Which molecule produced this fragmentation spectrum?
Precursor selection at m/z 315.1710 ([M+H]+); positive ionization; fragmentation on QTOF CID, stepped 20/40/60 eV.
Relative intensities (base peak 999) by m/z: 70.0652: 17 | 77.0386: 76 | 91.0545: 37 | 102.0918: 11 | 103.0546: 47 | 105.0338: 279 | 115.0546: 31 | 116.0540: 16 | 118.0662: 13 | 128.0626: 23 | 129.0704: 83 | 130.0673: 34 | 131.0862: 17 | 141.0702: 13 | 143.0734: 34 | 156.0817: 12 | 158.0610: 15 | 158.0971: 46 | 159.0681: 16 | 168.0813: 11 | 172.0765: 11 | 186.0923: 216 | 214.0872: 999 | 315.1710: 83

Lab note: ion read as [M+H]+, so M = 315.1710 - 1.0073 = 314.1637 Da.
Tolerance 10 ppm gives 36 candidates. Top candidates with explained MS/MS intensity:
C18H22N2O3 +2.2 ppm, 96%
C13H23ClN6O +4.9 ppm, 72%
C12H23N6O2P +5.5 ppm, 85%
C11H19FN8O2 +7.1 ppm, 94%
Consensus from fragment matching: C18H22N2O3 (+2.2 ppm error, RDBE 9).
Working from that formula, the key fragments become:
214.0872 C13H12NO2+, loss of C5H11NO
186.0923 C12H12NO+, loss of C6H11NO2
158.0971 C11H12N+, loss of C7H11NO3
143.0734 C10H9N+, loss of C8H14NO3
130.0673 C9H8N+, loss of C9H15NO3
105.0338 C7H5O+, loss of C11H18N2O2
77.0386 C6H5+, loss of C12H18N2O3; phenyl
Solution: 1-(3-methoxy-3-methylazetidin-1-yl)-4-(5-phenyl-1,3-oxazol-2-yl)butan-1-one (C18H22N2O3), SMILES COC1(C)CN(C(=O)CCCc2ncc(-c3ccccc3)o2)C1.
